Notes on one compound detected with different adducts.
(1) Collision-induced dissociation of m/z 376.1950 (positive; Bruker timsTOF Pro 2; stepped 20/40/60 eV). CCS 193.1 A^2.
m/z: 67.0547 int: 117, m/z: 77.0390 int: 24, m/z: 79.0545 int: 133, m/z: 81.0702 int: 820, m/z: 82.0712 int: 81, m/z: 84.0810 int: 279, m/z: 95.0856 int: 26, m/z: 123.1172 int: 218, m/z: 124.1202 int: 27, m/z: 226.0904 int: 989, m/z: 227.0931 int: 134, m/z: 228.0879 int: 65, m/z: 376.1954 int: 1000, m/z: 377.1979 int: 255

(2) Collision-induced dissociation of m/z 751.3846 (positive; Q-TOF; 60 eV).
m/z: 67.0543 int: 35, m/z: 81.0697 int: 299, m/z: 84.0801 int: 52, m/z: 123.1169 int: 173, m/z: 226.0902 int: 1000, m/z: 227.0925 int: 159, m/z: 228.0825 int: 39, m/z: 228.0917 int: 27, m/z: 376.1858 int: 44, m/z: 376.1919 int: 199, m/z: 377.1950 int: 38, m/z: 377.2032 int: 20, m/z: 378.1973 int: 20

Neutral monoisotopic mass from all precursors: 375.1877 from 376.1950 as [M+H]+; 375.1887 from 751.3846 as [2M+H]+.
{"formula": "C21H29NO3S", "fragments": "from the [M+H]+ precursor, 226.0904 C11H16NO2S+; 123.1172 C9H15+; 84.0810 C5H10N+; 81.0702 C6H9+; 79.0545 C6H7+", "smiles": "O=S(=O)(c1ccccc1)C1CCN(C(=O)C2CCC3(CCC3)CC2)CC1"}
